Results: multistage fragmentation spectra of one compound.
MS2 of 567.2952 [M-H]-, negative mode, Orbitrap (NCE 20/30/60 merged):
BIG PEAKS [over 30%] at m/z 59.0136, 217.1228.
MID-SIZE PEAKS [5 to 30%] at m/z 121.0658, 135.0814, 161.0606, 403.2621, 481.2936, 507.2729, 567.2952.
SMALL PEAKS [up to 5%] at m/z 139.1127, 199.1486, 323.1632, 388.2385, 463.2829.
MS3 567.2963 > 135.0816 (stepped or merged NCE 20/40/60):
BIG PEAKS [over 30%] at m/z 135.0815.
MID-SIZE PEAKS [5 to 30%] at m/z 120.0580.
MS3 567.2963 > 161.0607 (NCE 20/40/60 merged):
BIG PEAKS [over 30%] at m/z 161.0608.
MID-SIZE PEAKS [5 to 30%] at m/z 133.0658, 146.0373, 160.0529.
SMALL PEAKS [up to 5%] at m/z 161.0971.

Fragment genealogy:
C33H43O8- -(C24H32O7)-> C9H11O-
C33H43O8- -(C23H34O6)-> C10H9O2-
Q: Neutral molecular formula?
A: C33H44O8
Q: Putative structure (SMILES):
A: C12CCC3C(=C(CCC=C(C)C)C(=O)O)C(OC(C)=O)CC3(C)C1(C)C(=O)C(OC(C)=O)C1C(C)C(=O)C=CC12C
Q: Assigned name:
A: helvolic acid
Q: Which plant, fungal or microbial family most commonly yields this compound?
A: Trichocomaceae
